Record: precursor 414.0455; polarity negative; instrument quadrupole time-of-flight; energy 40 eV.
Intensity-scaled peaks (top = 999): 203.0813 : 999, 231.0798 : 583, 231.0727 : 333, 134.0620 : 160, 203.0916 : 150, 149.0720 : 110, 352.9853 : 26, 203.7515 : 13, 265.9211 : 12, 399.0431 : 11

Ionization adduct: [M-H]-. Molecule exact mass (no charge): 415.0532. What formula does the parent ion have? C19H17BrN3O3-. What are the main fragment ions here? 203.0813 C11H11N2O2-; 149.0720 C8H9N2O-; 134.0620 C8H8NO-. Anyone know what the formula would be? C19H18BrN3O3. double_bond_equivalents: 12. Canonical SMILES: O=C(Nc1cnc2c(c1)COCC2)C1CC(=O)N(c2cccc(Br)c2)C1.
